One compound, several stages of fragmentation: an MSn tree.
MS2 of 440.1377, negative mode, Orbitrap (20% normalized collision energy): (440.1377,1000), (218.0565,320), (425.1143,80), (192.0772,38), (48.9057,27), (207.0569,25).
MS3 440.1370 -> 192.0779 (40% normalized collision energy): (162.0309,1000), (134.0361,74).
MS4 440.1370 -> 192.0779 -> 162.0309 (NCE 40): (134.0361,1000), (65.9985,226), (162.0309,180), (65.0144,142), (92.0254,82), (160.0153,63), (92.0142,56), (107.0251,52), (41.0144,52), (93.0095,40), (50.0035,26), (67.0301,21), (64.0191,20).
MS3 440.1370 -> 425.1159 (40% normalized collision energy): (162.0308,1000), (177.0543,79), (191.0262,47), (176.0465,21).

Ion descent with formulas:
C21H19FN5O5- -(C12H9FN2O3)-> C9H10N3O2- -(C2H6)-> C7H4N3O2-
C21H19FN5O5- -(CH3)-> C20H16FN5O5-
ADDUCT	[M-H]-
FORMULA	C21H20FN5O5
SMILES	COc1cc2nc(NC(=O)CN3C(=O)NC(C)(c4ccc(F)cc4)C3=O)[nH]c2cc1OC
